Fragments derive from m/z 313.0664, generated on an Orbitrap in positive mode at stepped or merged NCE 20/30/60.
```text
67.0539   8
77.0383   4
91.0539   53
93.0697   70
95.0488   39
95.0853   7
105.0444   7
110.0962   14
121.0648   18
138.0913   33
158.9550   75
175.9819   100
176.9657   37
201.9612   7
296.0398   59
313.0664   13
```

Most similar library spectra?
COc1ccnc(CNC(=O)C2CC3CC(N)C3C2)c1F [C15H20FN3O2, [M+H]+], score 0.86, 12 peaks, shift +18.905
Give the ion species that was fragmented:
[M+H]+
Neutral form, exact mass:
312.0586
Suggest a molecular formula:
C12H17BrN4O
Structure, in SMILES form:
NC1CC2CC(C(=O)NCc3[nH]ncc3Br)CC12
